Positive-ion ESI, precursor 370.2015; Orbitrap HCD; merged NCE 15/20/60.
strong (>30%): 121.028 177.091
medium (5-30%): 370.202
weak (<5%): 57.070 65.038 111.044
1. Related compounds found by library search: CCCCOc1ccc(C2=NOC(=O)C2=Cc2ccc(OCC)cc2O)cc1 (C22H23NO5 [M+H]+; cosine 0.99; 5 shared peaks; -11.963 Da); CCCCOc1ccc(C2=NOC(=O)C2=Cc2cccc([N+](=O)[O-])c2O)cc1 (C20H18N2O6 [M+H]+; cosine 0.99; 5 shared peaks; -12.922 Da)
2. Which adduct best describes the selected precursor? [M+H]+
3. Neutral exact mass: 369.1940
4. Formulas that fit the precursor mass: C22H27NO4 (+0.6 ppm), C15H24F5N5 (-2.6 ppm), C16H36NO2PS2 (+4.6 ppm); 22 CHNOPSFCl formulas within 5 ppm
5. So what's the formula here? C22H27NO4
6. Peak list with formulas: 177.091 C11H13O2+; 121.028 C7H5O2+
7. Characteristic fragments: 57.070 = butyl cation
8. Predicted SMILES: CCCCOc1ccc(C(=O)Nc2ccccc2OCC2CCCO2)cc1
